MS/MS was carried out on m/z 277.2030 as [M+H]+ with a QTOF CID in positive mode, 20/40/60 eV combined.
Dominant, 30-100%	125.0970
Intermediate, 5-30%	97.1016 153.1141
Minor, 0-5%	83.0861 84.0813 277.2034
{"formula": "C15H24N4O", "smiles": "CC1(C)C(C(=O)N2CCC(n3ccnn3)CC2)C1(C)C"}
